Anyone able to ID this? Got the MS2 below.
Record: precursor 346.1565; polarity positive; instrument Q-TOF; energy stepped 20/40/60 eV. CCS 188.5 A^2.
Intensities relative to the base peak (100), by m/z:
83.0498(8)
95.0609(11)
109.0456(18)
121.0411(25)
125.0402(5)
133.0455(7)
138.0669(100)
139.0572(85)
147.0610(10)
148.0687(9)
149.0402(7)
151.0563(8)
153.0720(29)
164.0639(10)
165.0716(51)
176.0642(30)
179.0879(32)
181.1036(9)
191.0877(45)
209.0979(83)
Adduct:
[M+H]+
Which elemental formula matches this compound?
C18H20FN3O3
Can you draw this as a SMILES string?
COc1cccc(C2(NC(=O)c3ccc(C)nn3)CCOCC2)c1F
